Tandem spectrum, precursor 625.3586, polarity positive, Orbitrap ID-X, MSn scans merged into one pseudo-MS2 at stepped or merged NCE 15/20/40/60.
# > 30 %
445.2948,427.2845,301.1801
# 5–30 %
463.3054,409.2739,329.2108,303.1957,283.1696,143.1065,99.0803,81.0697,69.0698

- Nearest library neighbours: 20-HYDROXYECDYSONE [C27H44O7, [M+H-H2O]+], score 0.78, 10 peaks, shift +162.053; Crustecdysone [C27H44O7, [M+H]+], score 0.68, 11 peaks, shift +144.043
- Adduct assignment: [M+H-H2O]+
- What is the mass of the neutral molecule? 642.3615
- Deduce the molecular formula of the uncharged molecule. C33H54O12
- Annotate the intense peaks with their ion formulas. 463.3054 C27H43O6+, 445.2948 C27H41O5+, 427.2845 C27H39O4+, 301.1801 C19H25O3+, 81.0697 C6H9+
- Diagnostic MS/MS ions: 69.0698 = prenyl cation
- What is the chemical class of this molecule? Lipids and lipid-like molecules > Steroids and steroid derivatives > Bile acids, alcohols and derivatives
- Compound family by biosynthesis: Terpenoids / Steroids
- Annotated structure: CC(C)(CCC(O)C(C)(O)C1CCC2(O)C3=CC(=O)C4CC(O)C(O)CC4(C)C3CCC12C)OC1OC(CO)C(O)C(O)C1O
- Has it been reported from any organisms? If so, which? Rhaponticum carthamoides, Pfaffia iresinoides
